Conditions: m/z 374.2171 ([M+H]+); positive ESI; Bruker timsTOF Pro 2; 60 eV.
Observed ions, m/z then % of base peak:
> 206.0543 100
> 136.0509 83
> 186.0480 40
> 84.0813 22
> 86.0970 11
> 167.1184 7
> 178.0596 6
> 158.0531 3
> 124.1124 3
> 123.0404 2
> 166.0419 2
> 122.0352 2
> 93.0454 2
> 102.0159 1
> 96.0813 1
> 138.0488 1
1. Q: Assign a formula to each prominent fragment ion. 206.0543 C7H7F3N3O+, 186.0480 C7H6F2N3O+, 136.0509 C6H6N3O+, 86.0970 C5H12N+, 84.0813 C5H10N+
2. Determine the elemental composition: C17H26F3N5O
3. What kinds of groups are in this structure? tertiary amine, urea, piperidine, pyrazole, trifluoromethyl
4. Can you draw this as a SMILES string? Cc1cc(NC(=O)N2CCC(N3CCCCC3)CC2)nn1CC(F)(F)F
